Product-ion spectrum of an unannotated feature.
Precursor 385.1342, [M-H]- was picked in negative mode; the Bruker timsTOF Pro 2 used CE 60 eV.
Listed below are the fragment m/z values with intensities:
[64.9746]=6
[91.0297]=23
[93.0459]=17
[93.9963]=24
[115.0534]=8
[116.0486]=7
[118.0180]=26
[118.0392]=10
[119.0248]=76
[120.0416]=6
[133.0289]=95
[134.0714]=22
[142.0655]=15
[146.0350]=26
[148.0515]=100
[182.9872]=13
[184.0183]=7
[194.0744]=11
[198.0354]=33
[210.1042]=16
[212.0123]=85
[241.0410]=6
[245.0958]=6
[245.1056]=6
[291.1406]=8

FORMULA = C19H22N4O3S
SMILES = CNS(=O)(=O)c1ccc(NC(=O)N2CC3(CCC3)C2c2ccccc2)nc1
